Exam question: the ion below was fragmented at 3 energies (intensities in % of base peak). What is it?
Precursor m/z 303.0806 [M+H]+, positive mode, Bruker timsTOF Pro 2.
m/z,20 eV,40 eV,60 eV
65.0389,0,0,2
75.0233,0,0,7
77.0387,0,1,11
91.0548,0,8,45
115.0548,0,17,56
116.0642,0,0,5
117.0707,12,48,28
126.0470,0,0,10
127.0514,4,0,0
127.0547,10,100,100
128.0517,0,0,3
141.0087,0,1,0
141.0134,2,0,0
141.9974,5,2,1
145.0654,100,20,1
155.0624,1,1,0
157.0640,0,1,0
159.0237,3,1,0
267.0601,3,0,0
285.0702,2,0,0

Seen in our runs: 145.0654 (C10H9O+) tops the low-energy scan, 127.0547 (C10H7+) tops the high-energy scan.
fragments	145.0654 C10H9O+, 127.0547 C10H7+, 117.0707 C9H9+, 115.0548 C9H7+, 91.0548 C7H7+, 77.0387 C6H5+
formula	C15H14N2O3S
smiles	O=C(O)c1csc(CNC(=O)C2CC2c2ccccc2)n1
